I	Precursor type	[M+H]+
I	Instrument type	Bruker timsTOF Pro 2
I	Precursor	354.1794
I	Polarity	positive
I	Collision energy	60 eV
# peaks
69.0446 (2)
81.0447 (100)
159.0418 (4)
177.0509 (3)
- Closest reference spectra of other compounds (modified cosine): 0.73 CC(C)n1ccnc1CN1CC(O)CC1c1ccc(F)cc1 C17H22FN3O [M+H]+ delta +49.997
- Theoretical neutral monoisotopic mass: 353.1715
- Which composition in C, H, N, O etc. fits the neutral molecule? C18H22F3N3O
- Calculated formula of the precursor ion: C18H23F3N3O+
- Peak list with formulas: 159.0418 C8H6F3+; 81.0447 C4H5N2+
- Please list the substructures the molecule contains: alcohol; tertiary amine; benzene ring; pyrrolidine; pyrazole; trifluoromethyl
- Best-matching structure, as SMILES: CC(C)n1nccc1CN1CC(O)CC1c1ccccc1C(F)(F)F
